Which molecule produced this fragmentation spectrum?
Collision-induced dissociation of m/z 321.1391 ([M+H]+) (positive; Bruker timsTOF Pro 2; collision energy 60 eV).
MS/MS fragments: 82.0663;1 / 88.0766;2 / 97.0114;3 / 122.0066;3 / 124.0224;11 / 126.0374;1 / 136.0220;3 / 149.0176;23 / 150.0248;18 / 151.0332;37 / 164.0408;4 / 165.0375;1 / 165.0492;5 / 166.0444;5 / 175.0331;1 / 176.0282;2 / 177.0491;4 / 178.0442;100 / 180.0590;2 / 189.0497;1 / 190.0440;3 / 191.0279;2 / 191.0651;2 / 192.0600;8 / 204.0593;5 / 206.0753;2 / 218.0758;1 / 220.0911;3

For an [M+H]+ ion, the uncharged species has mass 321.1391 - 1.0073 = 320.1318 Da.
47 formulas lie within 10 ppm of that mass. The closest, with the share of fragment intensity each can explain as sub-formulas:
C15H20N4O2S +3.5 ppm, 100%
C17H18F2N2O2 -5.7 ppm, 91%
C12H18F2N4O4 +6.9 ppm, 97%
C10H18F2N8S -7.8 ppm, 94%
NOTE: C15H20N4O2S and C12H18F2N4O4 tie on coverage -> reporting C15H20N4O2S (+3.5 ppm, RDBE 8)
Top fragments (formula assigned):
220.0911 C11H14N3S+, loss of C4H7NO2
204.0593 C10H10N3S+, loss of C5H11NO2
192.0600 C9H10N3S+, loss of C6H11NO2
178.0442 C8H8N3S+, loss of C7H13NO2
177.0491 C9H9N2S+, loss of C6H12N2O2
166.0444 C7H8N3S+, loss of C8H13NO2
151.0332 C7H7N2S+, loss of C8H14N2O2
150.0248 C7H6N2S+, loss of C8H15N2O2
149.0176 C7H5N2S+, loss of C8H16N2O2
Fragment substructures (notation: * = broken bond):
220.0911 *CCCN(C*)c1ncnc2c(C)csc12
166.0444 *N(*)c1ncnc2c(C)csc12
151.0332 *c1ncnc2c(C)csc12
150.0248 *c1ncnc2c(C)csc12
Final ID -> COCCN1CCCN(c2ncnc3c(C)csc23)CC1=O | C15H20N4O2S
